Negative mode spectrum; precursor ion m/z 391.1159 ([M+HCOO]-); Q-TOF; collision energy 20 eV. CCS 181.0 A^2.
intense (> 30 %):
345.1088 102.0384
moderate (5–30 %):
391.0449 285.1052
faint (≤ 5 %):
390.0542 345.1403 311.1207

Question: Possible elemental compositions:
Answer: C23H16F2O (+2.2 ppm), C16H27O2PS2 (-3.8 ppm), C15H20F2N2O3S (+4.1 ppm), C14H22N2O6S (-6.2 ppm); 85 CHNOPSFCl formulas within 10 ppm
Question: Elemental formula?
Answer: C15H20F2N2O3S
Question: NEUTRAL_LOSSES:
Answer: CH2O2 (formic acid from the adduct) to 345.1088
Question: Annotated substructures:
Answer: methoxy; urea; thioether; benzene ring
Question: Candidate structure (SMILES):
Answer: COc1ccc(CCNC(=O)N2CCSCC2)cc1OC(F)F
